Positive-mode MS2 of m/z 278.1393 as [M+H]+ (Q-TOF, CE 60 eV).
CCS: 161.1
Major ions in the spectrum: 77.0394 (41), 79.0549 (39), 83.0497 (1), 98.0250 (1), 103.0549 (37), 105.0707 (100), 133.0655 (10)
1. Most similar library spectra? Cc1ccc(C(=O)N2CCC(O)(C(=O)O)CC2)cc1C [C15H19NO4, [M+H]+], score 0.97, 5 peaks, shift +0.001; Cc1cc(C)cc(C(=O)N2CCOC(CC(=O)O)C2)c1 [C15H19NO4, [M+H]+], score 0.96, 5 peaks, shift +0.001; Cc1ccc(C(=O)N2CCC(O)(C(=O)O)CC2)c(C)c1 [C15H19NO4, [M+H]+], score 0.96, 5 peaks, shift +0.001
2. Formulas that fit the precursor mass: C15H19NO4 (+2.2 ppm), C13H21F2NOS (+3.0 ppm), C10H20ClN5O2 (+5.3 ppm), C10H19F4NO3 (+6.9 ppm), C8H16FN7O3 (+7.8 ppm); 16 CHNOPSFCl formulas within 10 ppm
3. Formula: C15H19NO4
4. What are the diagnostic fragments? 77.0394 = phenyl
5. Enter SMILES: Cc1cccc(C)c1C(=O)N1CCC(O)(C(=O)O)CC1
6. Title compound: 1-(2,6-dimethylbenzoyl)-4-hydroxypiperidine-4-carboxylic acid
